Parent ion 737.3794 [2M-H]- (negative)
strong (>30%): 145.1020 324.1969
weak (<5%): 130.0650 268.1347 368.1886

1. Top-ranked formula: C22H27NO4
2. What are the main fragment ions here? 368.1886 C22H26NO4-, 324.1969 C21H26NO2-, 268.1347 C17H18NO2-, 145.1020 C11H13-
3. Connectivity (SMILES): COc1cc(OC)cc(C(C(=O)O)N2CCc3ccccc3C(C)(C)C2)c1
4. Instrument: Bruker timsTOF Pro 2
5. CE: 40 eV
6. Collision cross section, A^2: 277.5
